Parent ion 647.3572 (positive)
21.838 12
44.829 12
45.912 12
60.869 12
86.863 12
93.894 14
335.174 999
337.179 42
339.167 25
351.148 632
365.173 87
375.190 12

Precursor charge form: [2M+Na]+
Top-ranked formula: C19H24N2O2
Annotated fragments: 335.174 C19H24N2NaO2+
SMILES: O=C(NCCc1cccc2ccccc12)NCC1CCCC1O
Which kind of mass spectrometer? Bruker timsTOF Pro 2
CE: 20 eV
CCS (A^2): 239.0
